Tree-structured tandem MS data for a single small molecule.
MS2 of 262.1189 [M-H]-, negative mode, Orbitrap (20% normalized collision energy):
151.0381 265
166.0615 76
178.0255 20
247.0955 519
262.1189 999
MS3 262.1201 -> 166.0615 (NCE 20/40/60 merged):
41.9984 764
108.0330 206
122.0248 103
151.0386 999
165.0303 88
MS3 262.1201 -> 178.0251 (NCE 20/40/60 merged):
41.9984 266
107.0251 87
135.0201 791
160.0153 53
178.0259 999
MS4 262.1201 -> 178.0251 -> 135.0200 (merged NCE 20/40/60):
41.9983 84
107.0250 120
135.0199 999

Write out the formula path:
C13H16N3O3- -(C6H8O)-> C7H8N3O2-
C13H16N3O3- -(C6H12)-> C7H4N3O3- -(CHNO)-> C6H3N2O2-
Elemental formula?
C13H17N3O3
Please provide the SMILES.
COc1ncc(NC(=O)C2CC2(C)C)cc1C(N)=O
Assigned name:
5-[(1S)-2,2-dimethylcyclopropaneamido]-2-methoxypyridine-3-carboxamide
